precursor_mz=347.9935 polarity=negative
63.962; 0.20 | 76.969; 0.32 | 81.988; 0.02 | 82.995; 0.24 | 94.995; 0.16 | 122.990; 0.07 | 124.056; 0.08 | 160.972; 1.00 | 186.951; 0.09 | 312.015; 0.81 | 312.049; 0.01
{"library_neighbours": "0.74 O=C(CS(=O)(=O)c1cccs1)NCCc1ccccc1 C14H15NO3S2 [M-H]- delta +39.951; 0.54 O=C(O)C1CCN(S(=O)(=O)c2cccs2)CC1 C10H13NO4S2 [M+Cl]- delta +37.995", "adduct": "[M+Cl]-", "candidate_formulas": "C13H12FNO3S2 (-0.5 ppm), C11H12ClF3NO2P (-1.7 ppm), C8H13ClN3O6P (+3.4 ppm), C7H15Cl2F2N3O2S (+3.5 ppm); 37 CHNOPSFCl formulas within 5 ppm", "formula": "C13H12FNO3S2", "smiles": "Cc1ccc(F)cc1NC(=O)CS(=O)(=O)c1cccs1", "instrument": "Orbitrap ID-X", "collision_energy": "NCE 15/20/60 merged"}
